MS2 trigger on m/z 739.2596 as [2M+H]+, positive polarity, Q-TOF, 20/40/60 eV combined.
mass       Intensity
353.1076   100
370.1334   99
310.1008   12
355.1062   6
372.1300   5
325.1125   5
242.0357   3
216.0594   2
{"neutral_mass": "369.1255", "precursor_ion": "C34H43Cl2F2N6O6+", "formula": "C17H21ClFN3O3", "rdbe": "8", "groups": "amide, urea, benzene ring, piperidine, morpholine, aryl fluoride, aryl chloride", "smiles": "NC(=O)N1CCC(C(=O)N2CCOC(c3ccc(F)c(Cl)c3)C2)CC1"}
